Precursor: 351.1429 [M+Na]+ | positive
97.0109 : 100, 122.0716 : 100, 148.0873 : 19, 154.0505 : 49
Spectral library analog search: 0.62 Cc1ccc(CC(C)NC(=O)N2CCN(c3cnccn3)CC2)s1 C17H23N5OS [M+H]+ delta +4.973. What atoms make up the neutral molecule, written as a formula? C17H20N4O3. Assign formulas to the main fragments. 148.0873 C8H10N3+. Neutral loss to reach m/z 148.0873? C9H10NNaO3. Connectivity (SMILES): Cn1cccc(C(=O)N2CCC(COc3ncccn3)CC2)c1=O. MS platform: Orbitrap ID-X. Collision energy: NCE 60.
